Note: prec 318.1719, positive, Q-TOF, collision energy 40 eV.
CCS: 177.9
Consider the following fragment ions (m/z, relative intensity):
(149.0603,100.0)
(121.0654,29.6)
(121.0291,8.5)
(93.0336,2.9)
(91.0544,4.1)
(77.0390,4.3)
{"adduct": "[M+H]+", "formula": "C18H23NO4", "smiles": "c1ccc(OCC)cc1C(=O)N1CC2CCCCC2(C(=O)O)C1"}
